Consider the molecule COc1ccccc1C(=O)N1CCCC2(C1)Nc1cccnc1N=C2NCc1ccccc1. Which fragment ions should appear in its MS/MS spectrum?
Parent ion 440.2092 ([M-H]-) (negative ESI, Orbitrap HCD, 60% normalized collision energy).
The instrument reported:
dominant (>30%): 213.1136 [C12H13N4-]	136.0396 [C7H6NO2-]	118.0404 [C6H4N3-]
intermediate (5-30%): 333.1345 [C19H17N4O2-]	301.1084 [C18H13N4O-]	198.0903 [C11H10N4-]	186.1028 [C11H12N3-]	172.0872 [C10H10N3-]	171.0792 [C10H9N3-]	170.0711 [C10H8N3-]	162.0547	132.0560 [C7H6N3-]	132.0434 [C6H4N4-]	118.0295 [C7H4NO-]	93.0339 [C6H5O-]	41.9980 [CNO-]
minor (<5%): 223.0971 [C13H11N4-]	184.0878 [C11H10N3-]
